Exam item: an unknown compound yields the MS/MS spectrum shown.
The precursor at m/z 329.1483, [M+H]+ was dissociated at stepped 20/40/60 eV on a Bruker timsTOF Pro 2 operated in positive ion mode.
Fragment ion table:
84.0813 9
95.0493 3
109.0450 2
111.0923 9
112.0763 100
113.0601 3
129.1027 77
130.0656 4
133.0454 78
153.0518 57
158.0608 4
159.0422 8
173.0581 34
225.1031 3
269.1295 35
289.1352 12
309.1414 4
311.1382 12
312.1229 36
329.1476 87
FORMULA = C16H19F3N2O2
SMILES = CC1NC(=O)CCC1NC(=O)CCc1ccccc1C(F)(F)F
